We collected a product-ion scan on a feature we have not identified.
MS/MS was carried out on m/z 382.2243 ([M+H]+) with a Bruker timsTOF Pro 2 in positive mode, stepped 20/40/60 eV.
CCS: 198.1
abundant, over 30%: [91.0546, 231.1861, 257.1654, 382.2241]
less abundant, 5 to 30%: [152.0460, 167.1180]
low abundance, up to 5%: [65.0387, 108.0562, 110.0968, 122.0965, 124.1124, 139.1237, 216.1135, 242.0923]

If [M+H]+ is correct, the neutral compound is 382.2243 - 1.0073 = 381.2170 Da.
Within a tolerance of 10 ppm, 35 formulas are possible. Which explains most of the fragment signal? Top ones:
C21H27N5O2 +1.4 ppm, 99%
C18H28FN5O3 -1.6 ppm, 99%
C19H32N3O3P -2.9 ppm, 99%
Coverage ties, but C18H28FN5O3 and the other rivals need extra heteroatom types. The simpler C21H27N5O2 is right (+1.4 ppm; RDBE 11).
Can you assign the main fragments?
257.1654 C16H21N2O+, loss of C5H7N3O
231.1861 C15H23N2+, loss of C6H5N3O2
167.1180 C9H15N2O+, loss of C12H13N3O
152.0460 C6H6N3O2+, loss of C15H22N2
91.0546 C7H7+, loss of C14H21N5O2; benzyl/tropylium
Fragmentation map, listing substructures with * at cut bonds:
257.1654 *C(=O)N1CCC2(CCN(Cc3ccccc3)CC2)C1
231.1861 *N1CCC2(CCN(Cc3ccccc3)CC2)C1
167.1180 *C(=O)N1CCC2(CCN(*)CC2)C1
152.0460 *C(=O)Nc1ccnc(OC)n1
The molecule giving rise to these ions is c1cnc(OC)nc1NC(=O)N1CCC2(CCN(Cc3ccccc3)CC2)C1 (C21H27N5O2).
